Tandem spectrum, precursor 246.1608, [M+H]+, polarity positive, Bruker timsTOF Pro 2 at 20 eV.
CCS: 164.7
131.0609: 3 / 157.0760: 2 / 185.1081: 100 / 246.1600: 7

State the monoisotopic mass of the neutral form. 245.1528
Elemental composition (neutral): C14H19N3O
Assigned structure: c1cc(C#N)ccc1N1CCC(NCCO)CC1
